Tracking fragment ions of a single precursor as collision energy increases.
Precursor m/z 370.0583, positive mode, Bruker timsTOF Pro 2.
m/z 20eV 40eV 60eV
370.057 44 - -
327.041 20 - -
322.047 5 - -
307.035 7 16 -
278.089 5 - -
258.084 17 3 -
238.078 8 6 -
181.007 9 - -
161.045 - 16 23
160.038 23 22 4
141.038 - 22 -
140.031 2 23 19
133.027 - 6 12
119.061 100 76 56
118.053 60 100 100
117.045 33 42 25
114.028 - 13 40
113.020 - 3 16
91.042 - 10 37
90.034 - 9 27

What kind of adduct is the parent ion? [M+H]+
Determine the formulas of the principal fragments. 160.038 C7H5F3N+; 90.034 C6H4N+
What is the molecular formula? C14H10F3N5O2S
Annotation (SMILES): n1(-c2cccc(S(=O)(=O)Nc3cccc(C(F)(F)F)c3)c2)cnnn1
Putative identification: 3-(1H-1,2,3,4-tetrazol-1-yl)-N-[3-(trifluoromethyl)phenyl]benzene-1-sulfonamide
